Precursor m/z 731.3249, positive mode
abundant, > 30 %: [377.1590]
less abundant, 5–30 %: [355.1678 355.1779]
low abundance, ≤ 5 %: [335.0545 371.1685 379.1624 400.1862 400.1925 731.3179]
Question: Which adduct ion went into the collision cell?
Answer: [2M+Na]+
Question: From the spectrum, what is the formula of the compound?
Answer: C19H22N4O3
Question: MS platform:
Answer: Bruker timsTOF Pro 2
Question: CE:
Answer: 20 eV
Question: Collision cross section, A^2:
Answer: 249.8
